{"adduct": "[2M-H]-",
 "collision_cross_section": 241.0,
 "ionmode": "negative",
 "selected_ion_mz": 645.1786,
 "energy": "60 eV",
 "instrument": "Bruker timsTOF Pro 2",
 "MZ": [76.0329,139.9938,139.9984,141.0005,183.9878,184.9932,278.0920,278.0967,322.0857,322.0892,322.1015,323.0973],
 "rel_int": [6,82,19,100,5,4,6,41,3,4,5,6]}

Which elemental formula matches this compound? C14H17N3O4S
Fragment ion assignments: 278.0967 C13H16N3O2S-, 141.0005 C6H5O2S-, 76.0329 C6H4-
Any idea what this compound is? 4-[(1-ethyl-3,5-dimethyl-1H-pyrazol-4-yl)sulfamoyl]benzoic acid
Can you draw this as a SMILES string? CCn1nc(C)c(NS(=O)(=O)c2ccc(C(=O)O)cc2)c1C
